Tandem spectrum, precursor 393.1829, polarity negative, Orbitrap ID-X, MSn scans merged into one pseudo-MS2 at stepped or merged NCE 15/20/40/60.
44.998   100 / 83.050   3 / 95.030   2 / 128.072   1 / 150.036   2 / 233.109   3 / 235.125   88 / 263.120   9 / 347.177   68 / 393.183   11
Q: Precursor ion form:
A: [M+HCOO]-
Q: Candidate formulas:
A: C17H27F3N2S (0.0 ppm), C19H25FN2O3 (-0.6 ppm), C16H26F2N2O4 (-3.9 ppm); 22 CHNOPSFCl formulas within 5 ppm
Q: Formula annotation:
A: C19H25FN2O3
Q: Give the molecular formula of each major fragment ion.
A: 347.177 C19H24FN2O3-; 263.120 C14H16FN2O2-; 235.125 C13H16FN2O-
Q: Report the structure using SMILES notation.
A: O=C(NCc1ccc(F)cc1)C1CCN(C(=O)C2(O)CCCC2)CC1
